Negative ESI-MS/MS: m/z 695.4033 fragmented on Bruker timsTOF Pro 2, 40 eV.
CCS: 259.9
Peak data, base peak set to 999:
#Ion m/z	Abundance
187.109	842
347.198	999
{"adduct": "[2M-H]-", "formula": "C19H28N2O4", "smiles": "Cc1cc(C)c(CC(=O)N2CCOC(CN(C)CC(=O)O)C2)c(C)c1"}
